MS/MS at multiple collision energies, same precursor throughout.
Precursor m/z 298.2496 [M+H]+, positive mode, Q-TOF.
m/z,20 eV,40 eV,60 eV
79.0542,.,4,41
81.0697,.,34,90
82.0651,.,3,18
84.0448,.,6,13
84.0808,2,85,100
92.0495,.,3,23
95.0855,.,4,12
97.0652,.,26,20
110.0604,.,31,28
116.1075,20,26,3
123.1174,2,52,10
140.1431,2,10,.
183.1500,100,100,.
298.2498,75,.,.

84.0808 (C5H10N+) becomes the base peak at high energy, while 183.1500 (C10H19N2O+) holds that role at low energy.
1. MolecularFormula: C16H31N3O2
2. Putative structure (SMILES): CC1(C)CC(NC(=O)NCCC2CCCO2)CC(C)(C)N1
3. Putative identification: 3-[2-(oxolan-2-yl)ethyl]-1-(2,2,6,6-tetramethylpiperidin-4-yl)urea
